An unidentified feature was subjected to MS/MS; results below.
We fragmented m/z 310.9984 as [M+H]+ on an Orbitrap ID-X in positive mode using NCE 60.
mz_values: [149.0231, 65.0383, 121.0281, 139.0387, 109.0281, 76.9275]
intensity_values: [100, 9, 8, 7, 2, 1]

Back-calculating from [M+H]+, 310.9984 - 1.0073 yields a neutral mass of 309.9911 Da.
Accurate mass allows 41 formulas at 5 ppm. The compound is C13H8Cl2N2O3 (-0.2 ppm, 10 rings plus double bonds).
Annotated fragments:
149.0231 C8H5O3+, loss of C5H4Cl2N2
121.0281 C7H5O2+, loss of C6H4Cl2N2O
65.0383 C5H5+, loss of C8H4Cl2N2O3
Pieces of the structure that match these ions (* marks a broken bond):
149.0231 *C(=O)c1ccc2c(c1)OCO2
121.0281 *c1ccc2c(c1)OCO2
This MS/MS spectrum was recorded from O=C(Nc1ncc(Cl)cc1Cl)c1ccc2c(c1)OCO2, which has the formula C13H8Cl2N2O3.
